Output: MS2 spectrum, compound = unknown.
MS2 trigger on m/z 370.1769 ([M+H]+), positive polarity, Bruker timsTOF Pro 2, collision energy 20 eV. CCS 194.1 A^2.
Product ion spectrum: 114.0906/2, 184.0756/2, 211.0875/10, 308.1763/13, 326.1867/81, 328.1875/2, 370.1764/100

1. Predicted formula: C20H23N3O4
2. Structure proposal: N(C(=O)c1ccc(C(=O)O)nc1)c1cccc(CN2CCC(CO)CC2)c1
